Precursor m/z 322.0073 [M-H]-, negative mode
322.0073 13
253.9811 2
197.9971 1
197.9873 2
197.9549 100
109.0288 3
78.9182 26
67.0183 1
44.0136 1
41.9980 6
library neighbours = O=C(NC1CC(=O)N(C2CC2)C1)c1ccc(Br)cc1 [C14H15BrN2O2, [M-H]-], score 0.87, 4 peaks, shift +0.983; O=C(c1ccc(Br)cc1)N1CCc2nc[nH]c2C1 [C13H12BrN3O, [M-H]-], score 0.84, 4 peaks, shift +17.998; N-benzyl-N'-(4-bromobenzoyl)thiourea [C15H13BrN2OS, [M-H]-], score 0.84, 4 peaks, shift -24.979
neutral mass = 323.0157
formula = C14H14BrNO3
diagnostic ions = 78.9182 = bromide; 41.9980 = cyanate
smiles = O=C(NCCC(O)c1ccoc1)c1cccc(Br)c1
instrument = Orbitrap ID-X
collision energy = NCE 30%
